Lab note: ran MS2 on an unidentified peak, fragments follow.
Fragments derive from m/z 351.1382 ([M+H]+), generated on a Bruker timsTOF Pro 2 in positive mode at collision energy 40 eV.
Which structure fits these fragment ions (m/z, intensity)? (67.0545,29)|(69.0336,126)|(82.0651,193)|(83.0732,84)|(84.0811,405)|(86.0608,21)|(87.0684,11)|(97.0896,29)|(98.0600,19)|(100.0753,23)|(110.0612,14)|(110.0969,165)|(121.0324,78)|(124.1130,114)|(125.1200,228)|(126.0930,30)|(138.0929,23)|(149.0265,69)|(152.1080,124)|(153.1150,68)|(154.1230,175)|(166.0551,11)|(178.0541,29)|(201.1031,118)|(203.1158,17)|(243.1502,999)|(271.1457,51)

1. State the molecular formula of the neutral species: C17H22N2O4S
2. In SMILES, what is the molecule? CC(C)(C(=O)N1CCC(Oc2ccc(C#N)cc2)CC1)S(C)(=O)=O
